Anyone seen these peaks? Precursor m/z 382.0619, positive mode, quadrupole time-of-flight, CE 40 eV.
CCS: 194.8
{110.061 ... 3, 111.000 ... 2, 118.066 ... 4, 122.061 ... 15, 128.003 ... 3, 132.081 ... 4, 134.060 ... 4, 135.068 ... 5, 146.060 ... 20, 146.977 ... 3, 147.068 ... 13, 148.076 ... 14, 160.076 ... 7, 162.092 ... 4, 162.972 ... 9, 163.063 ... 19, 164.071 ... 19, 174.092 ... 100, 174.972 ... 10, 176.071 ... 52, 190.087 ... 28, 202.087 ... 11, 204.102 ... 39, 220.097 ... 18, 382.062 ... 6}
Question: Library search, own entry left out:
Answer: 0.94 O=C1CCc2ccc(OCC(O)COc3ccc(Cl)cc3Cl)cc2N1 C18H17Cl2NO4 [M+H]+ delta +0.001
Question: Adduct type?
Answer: [M+H]+
Question: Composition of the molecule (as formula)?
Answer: C18H17Cl2NO4
Question: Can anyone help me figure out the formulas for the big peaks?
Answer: 220.097 C12H14NO3+; 204.102 C12H14NO2+; 190.087 C11H12NO2+; 176.071 C10H10NO2+; 174.092 C11H12NO+; 164.071 C9H10NO2+; 163.063 C9H9NO2+; 146.060 C9H8NO+
Question: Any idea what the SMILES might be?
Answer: O=C1CCc2ccc(OCC(O)COc3c(Cl)cccc3Cl)cc2N1
Question: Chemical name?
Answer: 7-[3-(2,6-dichlorophenoxy)-2-hydroxypropoxy]-1,2,3,4-tetrahydroquinolin-2-one
